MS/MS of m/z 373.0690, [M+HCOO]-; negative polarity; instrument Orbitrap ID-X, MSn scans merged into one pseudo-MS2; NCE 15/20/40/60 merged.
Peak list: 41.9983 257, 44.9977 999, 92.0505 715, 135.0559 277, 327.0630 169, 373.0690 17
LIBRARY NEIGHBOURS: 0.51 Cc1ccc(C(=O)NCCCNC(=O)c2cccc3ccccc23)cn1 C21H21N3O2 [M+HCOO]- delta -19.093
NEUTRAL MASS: 328.0704
CANDIDATE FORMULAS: C11H15F3N2O4S (+1.0 ppm), C17H16N2OS2 (+1.2 ppm), C14H17FN2O2S2 (-2.3 ppm), C22H10F2O (+2.5 ppm), C7H14F5N4O3P (-4.8 ppm); 45 CHNOPSFCl formulas within 5 ppm
FORMULA: C17H16N2OS2
NEUTRAL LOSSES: CH2O2 (formic acid from the adduct) to 327.0630
DIAGNOSTIC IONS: 41.9983 = cyanate
NAME: 3-(2-{[2,2'-bithiophene]-5-yl}ethyl)-1-phenylurea
SMILES: c1(-c2cccs2)ccc(CCNC(=O)Nc2ccccc2)s1
